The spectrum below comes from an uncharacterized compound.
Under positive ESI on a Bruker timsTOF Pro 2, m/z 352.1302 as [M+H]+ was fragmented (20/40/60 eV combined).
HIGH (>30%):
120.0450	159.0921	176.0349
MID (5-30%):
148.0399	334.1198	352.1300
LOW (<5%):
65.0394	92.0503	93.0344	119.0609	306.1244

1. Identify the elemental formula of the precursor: C19H18N3O4+
2. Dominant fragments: 176.0349 C9H6NO3+, 159.0921 C10H11N2+, 120.0450 C7H6NO+
3. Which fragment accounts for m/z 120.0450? C7H6NO+
4. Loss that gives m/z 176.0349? C10H12N2O
5. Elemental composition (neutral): C19H17N3O4
6. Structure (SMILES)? Cn1c(=O)oc2c(C(=O)Nc3ccccc3N3CCCC3=O)cccc21
